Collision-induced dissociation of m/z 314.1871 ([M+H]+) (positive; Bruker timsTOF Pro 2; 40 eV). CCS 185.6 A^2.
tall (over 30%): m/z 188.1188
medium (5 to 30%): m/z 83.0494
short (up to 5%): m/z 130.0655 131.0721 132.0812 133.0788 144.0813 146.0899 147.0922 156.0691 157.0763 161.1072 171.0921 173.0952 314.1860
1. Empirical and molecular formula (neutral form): C18H23N3O2
2. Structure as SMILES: Cc1ccccc1-c1cc(NC(=O)CC2CCOCC2)n(C)n1
3. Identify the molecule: N-[1-methyl-3-(2-methylphenyl)-1H-pyrazol-5-yl]-2-(oxan-4-yl)acetamide
